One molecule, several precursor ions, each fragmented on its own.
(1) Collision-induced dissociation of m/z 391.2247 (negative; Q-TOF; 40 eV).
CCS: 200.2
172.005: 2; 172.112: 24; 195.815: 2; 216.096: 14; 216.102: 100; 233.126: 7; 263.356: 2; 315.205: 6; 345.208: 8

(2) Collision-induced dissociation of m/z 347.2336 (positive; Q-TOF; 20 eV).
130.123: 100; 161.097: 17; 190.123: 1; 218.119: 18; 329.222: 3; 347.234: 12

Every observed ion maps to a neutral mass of 346.2265 from 391.2247 as [M+HCOO]-; 346.2263 from 347.2336 as [M+H]+.
{"formula": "C20H30N2O3", "fragments": "from the [M+HCOO]- precursor, 315.205 C19H27N2O2-; 216.102 C13H14NO2-; 172.112 C12H14N-", "smiles": "CCC1C(CO)CCN1C(=O)CNC(=O)c1ccc(C(C)(C)C)cc1", "name": "4-tert-butyl-N-{2-[2-ethyl-3-(hydroxymethyl)pyrrolidin-1-yl]-2-oxoethyl}benzamide"}
